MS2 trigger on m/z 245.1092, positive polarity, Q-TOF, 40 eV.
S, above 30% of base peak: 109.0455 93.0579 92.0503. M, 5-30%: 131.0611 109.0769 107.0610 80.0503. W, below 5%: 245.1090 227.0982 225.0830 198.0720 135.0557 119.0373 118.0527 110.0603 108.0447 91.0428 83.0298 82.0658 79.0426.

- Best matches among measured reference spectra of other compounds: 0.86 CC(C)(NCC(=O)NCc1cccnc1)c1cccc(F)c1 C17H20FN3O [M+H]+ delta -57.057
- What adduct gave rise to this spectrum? [M+H]+
- Mass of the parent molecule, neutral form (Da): 244.1012
- Formulas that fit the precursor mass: C16H17Cl (+0.2 ppm), C14H13FN2O (+3.0 ppm), C8H15F3N2O3 (-6.4 ppm), C9H19F2O3P (-8.5 ppm); 14 CHNOPSFCl formulas within 10 ppm
- From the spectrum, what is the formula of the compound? C14H13FN2O
- formula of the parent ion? C14H14FN2O+
- Product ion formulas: 109.0455 C7H6F+
- Elucidated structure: O=C(Cc1ccc(F)cc1)NCc1cccnc1
- Assigned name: 2-(4-fluorophenyl)-N-[(pyridin-3-yl)methyl]acetamide
